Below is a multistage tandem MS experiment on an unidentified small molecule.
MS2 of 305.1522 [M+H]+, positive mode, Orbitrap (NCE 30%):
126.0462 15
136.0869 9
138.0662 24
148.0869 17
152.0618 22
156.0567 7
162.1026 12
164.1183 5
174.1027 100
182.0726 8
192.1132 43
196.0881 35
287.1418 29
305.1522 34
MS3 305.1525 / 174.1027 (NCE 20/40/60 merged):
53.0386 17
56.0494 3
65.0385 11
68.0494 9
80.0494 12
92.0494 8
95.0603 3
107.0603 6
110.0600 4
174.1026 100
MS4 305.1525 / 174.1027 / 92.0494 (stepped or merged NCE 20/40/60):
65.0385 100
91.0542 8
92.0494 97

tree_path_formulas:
C14H18FN6O+, minus C4H6FN3O gives C10H12N3+
Q: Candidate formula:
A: C14H17FN6O
Q: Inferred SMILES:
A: Fc1cnc(NCC2CCC(c3nc(C4CC4)n[nH]3)O2)nc1
Q: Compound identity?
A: N-{[(2R,5S)-5-(3-cyclopropyl-1H-1,2,4-triazol-5-yl)oxolan-2-yl]methyl}-5-fluoropyrimidin-2-amine
